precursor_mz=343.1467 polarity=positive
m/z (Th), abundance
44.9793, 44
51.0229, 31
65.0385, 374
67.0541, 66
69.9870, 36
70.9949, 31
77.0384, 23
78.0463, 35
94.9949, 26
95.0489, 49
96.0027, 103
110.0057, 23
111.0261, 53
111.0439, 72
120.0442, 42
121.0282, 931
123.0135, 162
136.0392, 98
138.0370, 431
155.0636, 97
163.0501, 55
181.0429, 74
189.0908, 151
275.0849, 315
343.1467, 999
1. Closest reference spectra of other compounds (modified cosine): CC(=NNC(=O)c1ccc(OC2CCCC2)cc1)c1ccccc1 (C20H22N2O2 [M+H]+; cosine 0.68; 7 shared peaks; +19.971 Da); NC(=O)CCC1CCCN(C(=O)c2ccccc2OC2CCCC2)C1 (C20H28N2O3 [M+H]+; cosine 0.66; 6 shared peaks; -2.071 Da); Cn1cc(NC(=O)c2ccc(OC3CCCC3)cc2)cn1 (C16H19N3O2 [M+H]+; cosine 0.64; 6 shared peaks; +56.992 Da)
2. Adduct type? [M+H]+
3. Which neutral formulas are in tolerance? C21H23ClO2 (+2.2 ppm), C19H22N2O2S (-2.3 ppm), C20H23O3P (+2.8 ppm); 34 CHNOPSFCl formulas within 5 ppm
4. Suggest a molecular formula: C19H22N2O2S
5. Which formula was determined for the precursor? C19H23N2O2S+
6. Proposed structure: CCc1ccc(C=NNC(=O)c2ccc(OC3CCCC3)cc2)s1
7. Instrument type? Orbitrap ID-X, MSn scans merged into one pseudo-MS2
8. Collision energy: NCE 20/30/40/60 merged
